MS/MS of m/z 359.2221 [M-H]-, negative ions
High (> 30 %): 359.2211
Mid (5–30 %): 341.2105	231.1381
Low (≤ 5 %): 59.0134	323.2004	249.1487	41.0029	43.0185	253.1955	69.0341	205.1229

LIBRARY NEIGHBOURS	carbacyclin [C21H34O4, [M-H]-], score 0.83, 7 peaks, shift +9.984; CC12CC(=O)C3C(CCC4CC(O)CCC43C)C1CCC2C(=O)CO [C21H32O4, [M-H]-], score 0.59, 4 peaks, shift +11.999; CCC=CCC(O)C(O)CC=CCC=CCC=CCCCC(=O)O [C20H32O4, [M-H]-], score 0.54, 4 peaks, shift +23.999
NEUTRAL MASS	360.2301
CANDIDATE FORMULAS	C22H32O4 (-1.9 ppm), C15H32N6O2S (-3.8 ppm), C20H31F3O2 (+4.9 ppm); 13 CHNOPSFCl formulas within 5 ppm
FORMULA	C22H32O4
RDBE	7
CLASS	Lipids and lipid-like molecules > Fatty Acyls > Eicosanoids
SMILES	C1(C=CC(O)C(C)CC#CC)C(O)CC2CC(=CCCCC(=O)O)CC21
NAME	Iloprost
INSTRUMENT	Orbitrap ID-X
COLLISION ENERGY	stepped or merged NCE 20/45/60
